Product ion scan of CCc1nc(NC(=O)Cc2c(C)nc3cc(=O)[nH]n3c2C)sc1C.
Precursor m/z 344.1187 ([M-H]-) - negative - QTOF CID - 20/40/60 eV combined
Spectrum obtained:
#1 121.076	5
#2 141.049	18 C6H9N2S-
#3 147.056	5 C8H7N2O-
#4 174.067	4 C9H8N3O-
#5 176.083	50 C9H10N3O-
#6 202.063	47 C10H8N3O2-
#7 344.119	100 C16H18N5O2S-
